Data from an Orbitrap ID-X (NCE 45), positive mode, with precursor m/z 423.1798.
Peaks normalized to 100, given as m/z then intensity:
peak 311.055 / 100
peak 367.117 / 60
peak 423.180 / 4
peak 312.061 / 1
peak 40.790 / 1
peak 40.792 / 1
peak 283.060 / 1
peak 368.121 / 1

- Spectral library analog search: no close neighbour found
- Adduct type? [M+H]+
- Composition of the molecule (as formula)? C25H26O6
- Annotate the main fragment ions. 367.117 C21H19O6+, 311.055 C17H11O6+
- What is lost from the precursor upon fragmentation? C4H8 (butene) to 367.117
- What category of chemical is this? Phenylpropanoids and polyketides / Flavonoids
- Groups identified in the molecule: phenol; benzene ring; prenyl
- Name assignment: Epimedokoreanin B
- Annotation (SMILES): CC(C)=CCc1cc(-c2cc(=O)c3c(O)cc(O)c(CC=C(C)C)c3o2)cc(O)c1O
